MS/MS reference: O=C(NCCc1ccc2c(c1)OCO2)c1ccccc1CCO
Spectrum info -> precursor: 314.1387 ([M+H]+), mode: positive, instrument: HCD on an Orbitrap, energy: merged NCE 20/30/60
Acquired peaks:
strong (>30%): 149.0594 [C9H9O2+] 166.0862 [C9H12NO2+]
medium (5-30%): 91.0538 [C7H7+] 107.0487 [C7H7O+] 119.0487 [C8H7O+] 121.0645 [C8H9O+] 137.0593 [C8H9O2+] 314.1387 [C18H20NO4+]
weak (<5%): 55.0176 [C3H3O+] 93.0694 [C7H9+]
